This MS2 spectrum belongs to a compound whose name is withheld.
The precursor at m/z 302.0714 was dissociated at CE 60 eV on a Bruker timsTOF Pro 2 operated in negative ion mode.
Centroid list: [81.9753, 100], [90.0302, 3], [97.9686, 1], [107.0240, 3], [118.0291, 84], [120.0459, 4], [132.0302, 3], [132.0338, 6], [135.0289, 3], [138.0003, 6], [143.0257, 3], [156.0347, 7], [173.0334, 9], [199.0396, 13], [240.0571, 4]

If [M-H]- is correct, the neutral compound is 302.0714 + 1.0073 = 303.0787 Da.
Elemental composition C13H13N5O2S (-1.1 ppm, RDBE 10), picked from 47 formulas within 10 ppm.
Peak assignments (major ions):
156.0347 C4H6N5S-, loss of C9H6O2
143.0257 C8H3N2O-, loss of C5H9N3OS
Fragment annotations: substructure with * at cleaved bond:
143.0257 *c1ccc(-c2noc(*)n2)cc1
In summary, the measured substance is COc1ccc(-c2noc(-c3c(SC)n[nH]c3N)n2)cc1, of composition C13H13N5O2S.
